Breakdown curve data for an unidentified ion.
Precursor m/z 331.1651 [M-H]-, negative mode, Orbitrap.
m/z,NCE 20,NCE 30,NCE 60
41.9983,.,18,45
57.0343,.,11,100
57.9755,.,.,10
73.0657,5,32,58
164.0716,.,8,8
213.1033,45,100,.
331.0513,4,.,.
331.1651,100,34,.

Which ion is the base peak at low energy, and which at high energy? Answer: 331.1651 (C18H23N2O4-) and 57.0343 (C3H5O-), respectively.
{"fragments": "213.1033 C13H13N2O-, 73.0657 C4H9O-, 57.0343 C3H5O-, 41.9983 CNO-", "formula": "C18H24N2O4", "smiles": "CC(C)(C)OC(=O)N1CC2CC1C(C(=O)O)N2Cc1ccccc1"}
